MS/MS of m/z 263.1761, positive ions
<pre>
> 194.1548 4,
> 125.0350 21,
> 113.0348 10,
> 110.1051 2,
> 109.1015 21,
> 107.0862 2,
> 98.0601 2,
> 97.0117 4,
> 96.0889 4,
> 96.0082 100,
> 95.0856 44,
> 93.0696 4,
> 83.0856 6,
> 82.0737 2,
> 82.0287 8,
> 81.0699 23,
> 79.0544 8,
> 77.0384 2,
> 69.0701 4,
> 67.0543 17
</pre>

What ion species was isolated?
[M+H]+
Computed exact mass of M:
262.1681
Anyone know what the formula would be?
C15H22N2O2
Structure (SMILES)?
O=C(c1ccon1)N1CCCC2(CCCCCC2)C1
Which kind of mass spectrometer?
Bruker timsTOF Pro 2
Energy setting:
40 eV
CCS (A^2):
159.2
